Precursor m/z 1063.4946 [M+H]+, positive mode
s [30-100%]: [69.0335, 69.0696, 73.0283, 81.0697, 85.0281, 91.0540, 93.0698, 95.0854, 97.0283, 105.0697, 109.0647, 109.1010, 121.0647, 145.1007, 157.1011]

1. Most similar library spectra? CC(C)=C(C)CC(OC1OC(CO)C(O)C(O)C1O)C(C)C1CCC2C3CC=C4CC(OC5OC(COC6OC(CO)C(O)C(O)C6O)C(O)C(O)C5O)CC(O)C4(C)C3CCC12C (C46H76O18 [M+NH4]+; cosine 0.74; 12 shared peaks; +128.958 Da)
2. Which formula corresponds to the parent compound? C50H78O24
3. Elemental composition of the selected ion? C50H79O24+
4. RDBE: 12
5. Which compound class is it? Steroidal glycosides
6. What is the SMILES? CC1CCC2(OC1)OC1CC3C4CCC5CC(OC6OC(CO)C(OC7OC(CO)C(O)C(OC8OCC(O)C(O)C8O)C7OC7OC(CO)C(O)C(O)C7O)C(O)C6O)C(O)CC5(C)C4=CC(=O)C3(C)C1C2C
7. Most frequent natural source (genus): Hosta
8. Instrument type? Orbitrap ID-X
9. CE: NCE 60%
